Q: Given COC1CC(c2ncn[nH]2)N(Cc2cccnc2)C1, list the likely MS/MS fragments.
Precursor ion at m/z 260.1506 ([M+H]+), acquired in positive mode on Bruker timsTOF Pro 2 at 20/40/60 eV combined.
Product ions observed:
[92.0504, 82][C6H6N+] [94.0660, 22][C6H8N+] [108.0563, 4][C5H6N3+] [135.0671, 29][C6H7N4+] [159.0926, 26][C10H11N2+] [167.0932, 100][C7H11N4O+] [191.1186, 75][C11H15N2O+] [260.1510, 27][C13H18N5O+]
CCS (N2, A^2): 157.0
